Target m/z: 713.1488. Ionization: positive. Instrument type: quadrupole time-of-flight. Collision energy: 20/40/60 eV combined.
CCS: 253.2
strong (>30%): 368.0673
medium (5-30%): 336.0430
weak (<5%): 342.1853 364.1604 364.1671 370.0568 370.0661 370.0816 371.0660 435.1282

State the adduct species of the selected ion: [2M+Na]+
Proposed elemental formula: C16H15N3O4S
Identify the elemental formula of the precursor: C32H30N6NaO8S2+
Main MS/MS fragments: 368.0673 C16H15N3NaO4S+
